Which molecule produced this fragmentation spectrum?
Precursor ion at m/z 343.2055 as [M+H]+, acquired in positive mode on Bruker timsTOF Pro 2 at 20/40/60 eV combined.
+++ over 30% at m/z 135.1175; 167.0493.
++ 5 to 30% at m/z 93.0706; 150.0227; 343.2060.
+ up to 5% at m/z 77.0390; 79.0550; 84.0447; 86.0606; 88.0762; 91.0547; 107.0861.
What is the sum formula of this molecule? C17H30N2O3S
RDB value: 4
Enter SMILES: C12(C(CC)NS(=O)(=O)N3CCOCC3)CC3CC(CC(C3)C1)C2
